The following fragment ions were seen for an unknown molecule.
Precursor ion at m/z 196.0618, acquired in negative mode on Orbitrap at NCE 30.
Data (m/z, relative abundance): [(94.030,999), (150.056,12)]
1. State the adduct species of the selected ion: [M-H]-
2. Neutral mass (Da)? 197.0688
3. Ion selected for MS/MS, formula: C9H10NO4-
4. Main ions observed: 94.030 C5H4NO-
5. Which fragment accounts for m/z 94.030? C5H4NO-
6. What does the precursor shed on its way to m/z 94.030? C4H6O3
7. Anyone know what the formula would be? C9H11NO4
8. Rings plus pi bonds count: 5
9. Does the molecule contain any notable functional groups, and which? carboxylic acid, alcohol, pyridine
10. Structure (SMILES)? c1cccn(CC(C)(O)C(=O)O)c1=O
